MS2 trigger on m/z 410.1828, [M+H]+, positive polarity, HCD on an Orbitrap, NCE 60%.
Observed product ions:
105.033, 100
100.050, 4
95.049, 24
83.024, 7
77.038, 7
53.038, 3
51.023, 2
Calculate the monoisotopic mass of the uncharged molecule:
409.1750
Peak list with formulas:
105.033 C7H5O+; 77.038 C6H5+
Q: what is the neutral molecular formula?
C21H23N5O4
What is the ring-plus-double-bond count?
13
Proposed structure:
CCOc1cc(Nc2nc(=O)[nH]nc2C)c(OCC)cc1NC(=O)c1ccccc1
